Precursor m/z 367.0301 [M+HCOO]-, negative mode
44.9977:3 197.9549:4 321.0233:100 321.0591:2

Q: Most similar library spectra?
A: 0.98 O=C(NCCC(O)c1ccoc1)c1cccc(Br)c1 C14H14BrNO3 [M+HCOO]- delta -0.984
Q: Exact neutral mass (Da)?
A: 322.0317
Q: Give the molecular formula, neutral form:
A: C14H15BrN2O2
Q: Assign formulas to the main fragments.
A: 321.0233 C14H14BrN2O2-
Q: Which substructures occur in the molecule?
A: amide; lactam; benzene ring; aryl bromide
Q: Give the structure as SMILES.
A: O=C(NC1CC(=O)N(C2CC2)C1)c1ccc(Br)cc1
Q: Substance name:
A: 4-bromo-N-(1-cyclopropyl-5-oxopyrrolidin-3-yl)benzamide
Q: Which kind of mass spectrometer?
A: Orbitrap ID-X
Q: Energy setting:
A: NCE 20%
